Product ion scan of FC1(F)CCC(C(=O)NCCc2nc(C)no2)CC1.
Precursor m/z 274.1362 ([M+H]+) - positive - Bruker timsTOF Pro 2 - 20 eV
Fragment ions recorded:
<mz>99.060 111.056 119.067 124.076 127.056 128.082 144.082 147.062 164.088 236.120 254.130 256.126 274.137</mz>
<relInt>0.26 1.00 0.14 0.06 0.04 0.18 0.64 0.03 0.04 0.05 0.78 0.04 0.15</relInt>
